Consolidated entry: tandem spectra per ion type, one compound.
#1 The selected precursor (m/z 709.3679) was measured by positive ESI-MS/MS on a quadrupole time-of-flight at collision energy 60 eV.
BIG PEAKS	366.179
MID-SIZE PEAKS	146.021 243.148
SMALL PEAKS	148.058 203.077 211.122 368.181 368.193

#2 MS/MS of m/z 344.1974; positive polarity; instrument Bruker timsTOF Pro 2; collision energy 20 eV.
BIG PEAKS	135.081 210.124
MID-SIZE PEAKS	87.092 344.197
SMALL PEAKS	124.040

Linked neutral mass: 343.1893 from 709.3679 as [2M+Na]+; 343.1901 from 344.1974 as [M+H]+
{"formula": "C19H25N3O3", "fragments": "from the [2M+Na]+ precursor, 366.179 C19H25N3NaO3+; 243.148 C13H20N2NaO+; 146.021 C6H5NNaO2+", "smiles": "COc1cccc(C(C)N2CCN(C(=O)Cc3cc(C)on3)CC2)c1"}
